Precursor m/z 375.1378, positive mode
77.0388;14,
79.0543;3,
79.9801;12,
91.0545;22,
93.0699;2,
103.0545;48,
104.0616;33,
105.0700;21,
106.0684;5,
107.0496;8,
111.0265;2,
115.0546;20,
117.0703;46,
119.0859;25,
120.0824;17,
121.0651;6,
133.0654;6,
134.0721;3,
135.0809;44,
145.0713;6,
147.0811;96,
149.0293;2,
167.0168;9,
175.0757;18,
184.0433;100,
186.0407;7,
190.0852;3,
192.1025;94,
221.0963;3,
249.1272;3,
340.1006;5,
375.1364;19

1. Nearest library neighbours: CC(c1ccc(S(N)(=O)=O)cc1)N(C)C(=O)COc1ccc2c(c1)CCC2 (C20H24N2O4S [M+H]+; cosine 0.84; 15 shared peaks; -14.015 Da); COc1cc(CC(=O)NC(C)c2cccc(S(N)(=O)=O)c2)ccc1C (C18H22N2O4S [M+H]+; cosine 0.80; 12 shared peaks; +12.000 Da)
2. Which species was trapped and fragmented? [M+H]+
3. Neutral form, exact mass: 374.1300
4. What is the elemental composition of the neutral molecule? C19H22N2O4S
5. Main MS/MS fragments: 192.1025 C11H14NO2+; 184.0433 C8H10NO2S+; 147.0811 C10H11O+; 135.0809 C9H11O+; 119.0859 C9H11+; 117.0703 C9H9+; 104.0616 C8H8+; 103.0545 C8H7+
6. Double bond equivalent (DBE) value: 10
7. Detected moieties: amide, sulfonamide, benzene ring
8. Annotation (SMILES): CC(NC(=O)COc1ccc2c(c1)CCC2)c1cccc(S(N)(=O)=O)c1
9. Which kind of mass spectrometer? Bruker timsTOF Pro 2
10. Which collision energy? 20/40/60 eV combined
11. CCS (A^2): 194.7
